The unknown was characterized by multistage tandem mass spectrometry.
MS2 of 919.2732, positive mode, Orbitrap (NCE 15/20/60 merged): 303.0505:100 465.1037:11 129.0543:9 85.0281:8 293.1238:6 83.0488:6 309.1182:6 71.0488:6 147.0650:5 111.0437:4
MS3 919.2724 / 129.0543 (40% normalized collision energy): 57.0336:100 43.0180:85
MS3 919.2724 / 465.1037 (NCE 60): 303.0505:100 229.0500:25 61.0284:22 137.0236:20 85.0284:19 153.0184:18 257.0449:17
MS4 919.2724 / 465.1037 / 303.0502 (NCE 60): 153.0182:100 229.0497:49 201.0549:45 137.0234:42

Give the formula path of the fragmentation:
C39H51O25+, minus C33H42O22 gives C6H9O3+
adduct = [M+H]+
formula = C39H50O25
np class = Shikimates and Phenylpropanoids > Flavonoids
smiles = CC1OC(OCC2OC(Oc3c(-c4ccc(O)c(O)c4)oc4cc(O)cc(O)c4c3=O)C(OC3OC(C)C(O)C(OC4OC(CO)C(O)C(O)C4O)C3O)C(O)C2O)C(O)C(O)C1O
reported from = Monteverdia aquifolia
